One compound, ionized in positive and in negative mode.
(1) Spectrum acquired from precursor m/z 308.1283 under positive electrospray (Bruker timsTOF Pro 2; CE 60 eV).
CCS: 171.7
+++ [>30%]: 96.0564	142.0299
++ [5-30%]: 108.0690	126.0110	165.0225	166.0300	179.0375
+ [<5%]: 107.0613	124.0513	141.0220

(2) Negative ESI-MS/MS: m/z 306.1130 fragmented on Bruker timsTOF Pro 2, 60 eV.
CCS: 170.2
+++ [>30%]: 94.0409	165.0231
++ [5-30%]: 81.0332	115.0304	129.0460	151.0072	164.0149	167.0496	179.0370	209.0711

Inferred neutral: 307.1210 from 308.1283 as [M+H]+; 307.1203 from 306.1130 as [M-H]-
1. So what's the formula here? C14H18ClN5O
2. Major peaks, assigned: from the [M+H]+ precursor, 179.0375 C9H8ClN2+; 165.0225 C8H6ClN2+; 142.0299 C9H4NO+; 126.0110 C6H5ClN+; 96.0564 C4H6N3+
3. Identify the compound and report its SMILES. Clc1ccc(NCCC)c(NC(=O)CCc2nnc[nH]2)c1
